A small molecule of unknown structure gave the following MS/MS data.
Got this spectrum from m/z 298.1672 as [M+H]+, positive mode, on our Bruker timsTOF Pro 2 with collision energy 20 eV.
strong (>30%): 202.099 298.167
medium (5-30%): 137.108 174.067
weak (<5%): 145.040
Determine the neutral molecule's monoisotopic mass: 297.1590. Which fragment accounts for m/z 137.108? C8H13N2+. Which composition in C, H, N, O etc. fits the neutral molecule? C16H19N5O. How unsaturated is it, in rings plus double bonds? 10. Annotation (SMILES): Cc1cc(C)n(CCCNC(=O)c2cn3ccccc3n2)n1. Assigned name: N-[3-(3,5-dimethyl-1H-pyrazol-1-yl)propyl]imidazo[1,2-a]pyridine-2-carboxamide.
